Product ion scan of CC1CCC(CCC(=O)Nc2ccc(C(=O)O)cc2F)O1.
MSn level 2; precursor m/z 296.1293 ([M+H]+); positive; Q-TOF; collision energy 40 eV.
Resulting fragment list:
# m/z	Abund	Ion
67.0550	44	C5H7+
77.0391	56	C6H5+
79.0548	244
81.0704	999	C6H9+
95.0859	652	C7H11+
99.0811	87	C6H11O+
106.0300	140
110.0402	42	C6H5FN+
112.0563	41	C6H7FN+
123.0809	106	C8H11O+
126.0353	146	C6H5FNO+
134.0234	45	C7H4NO2+
138.0361	114	C7H5FNO+
154.0306	401	C7H5FNO2+
182.0251	181	C8H5FNO3+
194.0622	44	C10H9FNO2+
CCS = 170.2
